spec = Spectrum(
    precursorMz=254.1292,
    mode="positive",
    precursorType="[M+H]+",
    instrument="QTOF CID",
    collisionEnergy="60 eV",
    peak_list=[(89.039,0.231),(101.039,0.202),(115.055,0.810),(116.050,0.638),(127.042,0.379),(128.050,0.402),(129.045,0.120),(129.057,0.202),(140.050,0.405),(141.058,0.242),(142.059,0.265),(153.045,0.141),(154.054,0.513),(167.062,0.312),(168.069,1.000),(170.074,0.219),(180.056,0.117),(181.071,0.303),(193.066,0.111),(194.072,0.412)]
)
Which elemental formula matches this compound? C15H15N3O. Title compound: 4-(2-methylmorpholin-4-yl)quinoline-3-carbonitrile. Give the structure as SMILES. CC1CN(c2c(C#N)cnc3ccccc23)CCO1.
